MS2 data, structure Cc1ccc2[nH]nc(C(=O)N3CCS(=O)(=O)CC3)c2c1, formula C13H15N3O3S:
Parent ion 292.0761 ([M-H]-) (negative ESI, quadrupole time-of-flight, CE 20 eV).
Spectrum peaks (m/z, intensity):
strong (>30%): 200.083 [C11H10N3O-] 292.077 [C13H14N3O3S-]
medium (5-30%): 90.986 [C2H3O2S-] 131.062 [C8H7N2-] 174.067 [C9H8N3O-] 228.115 [C13H14N3O-]
weak (<5%): 157.077
CCS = 167.1
